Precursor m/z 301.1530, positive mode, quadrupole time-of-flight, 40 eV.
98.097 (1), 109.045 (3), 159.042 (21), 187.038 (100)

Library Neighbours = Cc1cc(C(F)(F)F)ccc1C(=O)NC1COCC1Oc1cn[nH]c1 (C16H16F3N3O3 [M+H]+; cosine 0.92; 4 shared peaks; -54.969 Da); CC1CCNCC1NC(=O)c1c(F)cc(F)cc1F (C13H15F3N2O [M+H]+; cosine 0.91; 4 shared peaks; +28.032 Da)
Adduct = [M+H]+
Candidate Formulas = C15H19F3N2O (+2.6 ppm), C15H22F2N2S (-4.8 ppm), C17H20N2O3 (-5.6 ppm), C9H22ClFN6O2 (-6.5 ppm); 30 CHNOPSFCl formulas within 10 ppm
Formula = C15H19F3N2O
Precursor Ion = C15H20F3N2O+
Smiles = Cc1ccc(C(=O)N(C)C2(CN)CCC2)cc1C(F)(F)F
Name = N-[1-(aminomethyl)cyclobutyl]-N,4-dimethyl-3-(trifluoromethyl)benzamide
